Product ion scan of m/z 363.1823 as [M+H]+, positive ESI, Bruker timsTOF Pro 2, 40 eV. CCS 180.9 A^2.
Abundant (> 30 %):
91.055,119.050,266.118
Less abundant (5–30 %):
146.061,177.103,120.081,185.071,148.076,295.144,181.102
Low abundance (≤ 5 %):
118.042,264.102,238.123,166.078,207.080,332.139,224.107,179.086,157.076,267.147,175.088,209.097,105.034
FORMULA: C21H22N4O2
SMILES: CNC(=O)c1ccc(CN(C)C(=O)c2ccc(Cn3cccn3)cc2)cc1
